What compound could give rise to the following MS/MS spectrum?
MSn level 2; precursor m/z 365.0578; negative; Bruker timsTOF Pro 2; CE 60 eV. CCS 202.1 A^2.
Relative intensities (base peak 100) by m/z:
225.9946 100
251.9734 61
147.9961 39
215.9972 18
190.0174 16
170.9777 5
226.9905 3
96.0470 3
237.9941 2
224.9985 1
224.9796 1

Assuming [M-H]-, what neutral mass results? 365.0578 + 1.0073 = 366.0651 Da.
My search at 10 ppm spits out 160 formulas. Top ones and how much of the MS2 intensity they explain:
C16H16Cl2N4O2 +0.1 ppm, 100%
C15H16ClN4O3P +0.6 ppm, 100%
C10H13F2N6O5P -0.6 ppm, 100%
C11H15FN4O7S +1.4 ppm, 100%
Tied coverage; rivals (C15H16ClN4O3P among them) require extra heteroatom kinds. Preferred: C16H16Cl2N4O2, +0.1 ppm, RDBE 10.
Fragment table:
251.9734 C10H4Cl2N3O-, loss of C6H11NO
225.9946 C9H6Cl2N3-, loss of C7H9NO2
215.9972 C10H3ClN3O-, loss of C6H12ClNO
190.0174 C9H5ClN3-, loss of C7H10ClNO2
Output: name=1-acetyl-N-[5-(3,5-dichlorophenyl)-1H-pyrazol-3-yl]pyrrolidine-3-carboxamide; formula=C16H16Cl2N4O2; smiles=CC(=O)N1CCC(C(=O)Nc2cc(-c3cc(Cl)cc(Cl)c3)[nH]n2)C1
